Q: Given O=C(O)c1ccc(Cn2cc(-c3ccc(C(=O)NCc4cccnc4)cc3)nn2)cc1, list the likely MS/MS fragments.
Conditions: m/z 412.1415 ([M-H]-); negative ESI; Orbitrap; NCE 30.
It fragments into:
278.105 100 C15H12N5O-
143.037 89
249.091 66
368.152 38 C22H18N5O-
131.037 30
412.142 19 C23H18N5O3-
115.042 13 C8H5N-
340.146 8
